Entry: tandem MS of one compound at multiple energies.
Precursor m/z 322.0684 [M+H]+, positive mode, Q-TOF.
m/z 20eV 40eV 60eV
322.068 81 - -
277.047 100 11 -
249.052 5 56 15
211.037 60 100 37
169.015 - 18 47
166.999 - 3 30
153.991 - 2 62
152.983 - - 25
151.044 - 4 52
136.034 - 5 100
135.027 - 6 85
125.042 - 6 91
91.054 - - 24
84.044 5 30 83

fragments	277.047 C13H13N2OS2+, 249.052 C12H13N2S2+, 211.037 C9H11N2S2+, 84.044 C4H6NO+
formula	C14H15N3O2S2
smiles	s1c(C)ccc1-c1nc(NC(=O)C2CCC(=O)N2)sc1C
